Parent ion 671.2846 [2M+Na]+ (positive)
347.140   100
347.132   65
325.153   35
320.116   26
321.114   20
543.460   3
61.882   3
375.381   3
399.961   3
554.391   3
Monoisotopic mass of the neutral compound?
324.1474
Which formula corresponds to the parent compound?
C19H20N2O3
What's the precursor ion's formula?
C38H40N4NaO6+
Instrument:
Bruker timsTOF Pro 2
CE:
20 eV
CCS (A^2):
247.7
